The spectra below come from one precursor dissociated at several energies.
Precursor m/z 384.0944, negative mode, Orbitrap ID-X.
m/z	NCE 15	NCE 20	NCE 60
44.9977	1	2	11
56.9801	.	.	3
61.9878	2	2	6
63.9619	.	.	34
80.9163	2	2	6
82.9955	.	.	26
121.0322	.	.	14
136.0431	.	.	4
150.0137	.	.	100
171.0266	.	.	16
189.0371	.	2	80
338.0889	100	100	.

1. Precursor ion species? [M+HCOO]-
2. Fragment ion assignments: 338.0889 C16H20NO3S2-, 189.0371 C11H9OS-, 171.0266 C11H7S-, 121.0322 C4H9O2S-, 82.9955 C4H3S-, 63.9619 O2S-
3. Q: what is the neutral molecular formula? C16H21NO3S2
4. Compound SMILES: CC(C)CS(=O)(=O)NCc1ccc(C(O)c2ccccc2)s1
5. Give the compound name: N-({5-[hydroxy(phenyl)methyl]thiophen-2-yl}methyl)-2-methylpropane-1-sulfonamide
